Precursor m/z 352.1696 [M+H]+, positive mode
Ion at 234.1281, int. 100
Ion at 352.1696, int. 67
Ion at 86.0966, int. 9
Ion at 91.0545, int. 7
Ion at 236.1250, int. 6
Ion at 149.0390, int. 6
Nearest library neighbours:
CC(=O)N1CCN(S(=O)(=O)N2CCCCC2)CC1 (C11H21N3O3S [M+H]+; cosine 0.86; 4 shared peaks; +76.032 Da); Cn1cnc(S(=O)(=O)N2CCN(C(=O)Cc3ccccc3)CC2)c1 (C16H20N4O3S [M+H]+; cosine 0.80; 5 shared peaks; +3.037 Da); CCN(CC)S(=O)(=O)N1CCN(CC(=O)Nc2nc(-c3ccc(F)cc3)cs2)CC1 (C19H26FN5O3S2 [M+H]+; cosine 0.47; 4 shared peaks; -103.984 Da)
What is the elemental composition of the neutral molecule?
C17H25N3O3S
MS2 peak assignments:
91.0545 C7H7+, 86.0966 C5H12N+
What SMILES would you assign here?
O=C(Cc1ccccc1)N1CCN(S(=O)(=O)N2CCCCC2)CC1
Give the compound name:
2-phenyl-1-[4-(piperidine-1-sulfonyl)piperazin-1-yl]ethan-1-one
Instrument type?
Bruker timsTOF Pro 2
Collision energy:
20 eV
CCS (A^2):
180.4
